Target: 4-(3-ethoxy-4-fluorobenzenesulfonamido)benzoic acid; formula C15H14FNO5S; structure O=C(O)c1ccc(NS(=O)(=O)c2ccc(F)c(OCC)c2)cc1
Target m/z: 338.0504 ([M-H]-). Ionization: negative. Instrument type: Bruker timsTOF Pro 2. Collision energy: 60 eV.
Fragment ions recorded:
>30%: 110.0175, 111.0258, 126.0128, 161.0416, 174.9867
5-30%: 90.0355, 91.0194, 91.0428, 92.0503, 107.0374, 113.0397, 152.0513, 180.0445, 200.0522, 201.0588, 265.0214
<5%: 90.0108, 136.0407, 174.0486, 245.0466
Collision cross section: 176.9
